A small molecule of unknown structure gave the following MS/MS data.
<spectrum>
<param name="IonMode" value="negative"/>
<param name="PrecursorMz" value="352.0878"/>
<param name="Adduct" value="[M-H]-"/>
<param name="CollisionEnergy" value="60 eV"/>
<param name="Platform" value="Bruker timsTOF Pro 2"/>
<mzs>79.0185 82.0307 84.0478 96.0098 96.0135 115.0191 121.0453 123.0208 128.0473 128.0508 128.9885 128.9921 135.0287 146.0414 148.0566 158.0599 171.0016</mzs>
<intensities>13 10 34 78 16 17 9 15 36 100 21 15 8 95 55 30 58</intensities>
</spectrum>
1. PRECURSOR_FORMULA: C16H16ClFN3O3-
2. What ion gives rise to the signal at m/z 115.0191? C8H3O-
3. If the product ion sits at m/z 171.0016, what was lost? C8H11N3O2
4. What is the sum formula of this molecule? C16H17ClFN3O3
5. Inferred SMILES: Cc1cc(CNC(=O)N2CCOC(c3ccc(F)c(Cl)c3)C2)on1
6. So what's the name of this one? 2-(3-chloro-4-fluorophenyl)-N-[(3-methyl-1,2-oxazol-5-yl)methyl]morpholine-4-carboxamide
